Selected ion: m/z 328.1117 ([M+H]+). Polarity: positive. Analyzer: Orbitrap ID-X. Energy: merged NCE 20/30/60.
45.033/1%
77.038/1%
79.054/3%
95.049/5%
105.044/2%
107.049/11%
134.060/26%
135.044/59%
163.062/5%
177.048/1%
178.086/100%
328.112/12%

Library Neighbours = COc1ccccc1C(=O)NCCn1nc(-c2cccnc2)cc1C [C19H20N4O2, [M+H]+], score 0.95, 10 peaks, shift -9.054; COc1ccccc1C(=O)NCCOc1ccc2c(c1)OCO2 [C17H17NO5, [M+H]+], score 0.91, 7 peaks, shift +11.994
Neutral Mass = 327.1041
Formula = C17H17N3O2S
Fragments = 178.086 C10H12NO2+; 163.062 C9H9NO2+; 135.044 C8H7O2+; 134.060 C8H8NO+; 107.049 C7H7O+; 95.049 C6H7O+
Diagnostic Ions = 135.044 = methylenedioxybenzyl or methoxybenzoyl
Smiles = COc1ccccc1C(=O)NCCn1ccc(-c2cccs2)n1
